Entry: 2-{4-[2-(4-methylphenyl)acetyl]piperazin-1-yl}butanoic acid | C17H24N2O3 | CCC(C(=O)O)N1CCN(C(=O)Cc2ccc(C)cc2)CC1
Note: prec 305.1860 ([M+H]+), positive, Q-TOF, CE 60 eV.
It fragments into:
mz=77.039 int=18 C6H5+
mz=79.055 int=15 C6H7+
mz=83.061 int=3 C4H7N2+
mz=84.069 int=6 C4H8N2+
mz=84.082 int=8 C5H10N+
mz=85.076 int=5 C4H9N2+
mz=98.097 int=15 C6H12N+
mz=103.055 int=13 C8H7+
mz=105.071 int=100 C8H9+
mz=127.124 int=34 C7H15N2+
